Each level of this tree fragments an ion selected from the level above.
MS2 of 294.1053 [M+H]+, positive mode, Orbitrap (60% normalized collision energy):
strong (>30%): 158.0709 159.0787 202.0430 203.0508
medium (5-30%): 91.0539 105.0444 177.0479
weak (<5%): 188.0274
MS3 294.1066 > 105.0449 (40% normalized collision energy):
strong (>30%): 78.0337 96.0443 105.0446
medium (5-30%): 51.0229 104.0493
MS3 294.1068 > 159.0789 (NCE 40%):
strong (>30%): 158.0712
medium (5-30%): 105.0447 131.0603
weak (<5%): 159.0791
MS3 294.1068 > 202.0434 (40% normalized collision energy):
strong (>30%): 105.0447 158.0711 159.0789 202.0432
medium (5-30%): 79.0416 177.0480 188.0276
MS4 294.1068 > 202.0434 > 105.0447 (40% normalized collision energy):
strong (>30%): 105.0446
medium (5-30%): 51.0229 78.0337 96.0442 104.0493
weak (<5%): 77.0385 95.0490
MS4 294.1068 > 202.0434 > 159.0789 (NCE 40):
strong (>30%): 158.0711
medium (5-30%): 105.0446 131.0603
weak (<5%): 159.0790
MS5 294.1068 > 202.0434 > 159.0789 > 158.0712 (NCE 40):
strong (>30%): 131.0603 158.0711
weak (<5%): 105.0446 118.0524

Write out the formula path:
C17H16N3S+ -(C7H8)-> C10H8N3S+
So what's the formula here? C17H15N3S. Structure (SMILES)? Cc1cc(SCc2ccccc2)nc(-c2cccnc2)n1.
